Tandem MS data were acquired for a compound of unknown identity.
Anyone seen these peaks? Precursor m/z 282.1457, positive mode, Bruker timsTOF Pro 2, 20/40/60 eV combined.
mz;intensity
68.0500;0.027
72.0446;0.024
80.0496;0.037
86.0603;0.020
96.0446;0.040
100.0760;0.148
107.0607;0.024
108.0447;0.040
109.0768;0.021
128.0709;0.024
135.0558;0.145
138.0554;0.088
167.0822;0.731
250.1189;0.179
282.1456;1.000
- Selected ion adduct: [M+H]+
- Neutral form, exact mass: 281.1376
- Which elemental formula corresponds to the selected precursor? C13H20N3O4+
- Assign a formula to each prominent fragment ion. 250.1189 C12H16N3O3+, 167.0822 C8H11N2O2+, 100.0760 C5H10NO+
- Assign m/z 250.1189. C12H16N3O3+
- List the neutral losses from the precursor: CH4O (methanol) to 250.1189
- Informative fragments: 100.0760 = methylene-morpholinium
- Molecular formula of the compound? C13H19N3O4
- Double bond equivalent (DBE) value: 6
- Key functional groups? ester; amide; methoxy; morpholine; pyrazole
- SMILES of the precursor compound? COC(=O)c1c(C)nn(CC(=O)N2CCOCC2)c1C
- Compound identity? methyl 3,5-dimethyl-1-[2-(morpholin-4-yl)-2-oxoethyl]-1H-pyrazole-4-carboxylate
